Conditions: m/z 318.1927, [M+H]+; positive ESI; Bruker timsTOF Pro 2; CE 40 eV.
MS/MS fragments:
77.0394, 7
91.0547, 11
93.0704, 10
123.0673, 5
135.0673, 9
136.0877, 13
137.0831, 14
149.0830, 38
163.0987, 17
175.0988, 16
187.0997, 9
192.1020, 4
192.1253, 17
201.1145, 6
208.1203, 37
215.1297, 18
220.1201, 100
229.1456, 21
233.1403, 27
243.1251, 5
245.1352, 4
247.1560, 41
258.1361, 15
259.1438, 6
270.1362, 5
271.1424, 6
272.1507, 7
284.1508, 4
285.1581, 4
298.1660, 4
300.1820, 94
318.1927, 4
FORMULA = C16H23N5O2
SMILES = CN1CCN(c2cc(N3CCC(O)(C4CC4)C3)ncn2)CC1=O
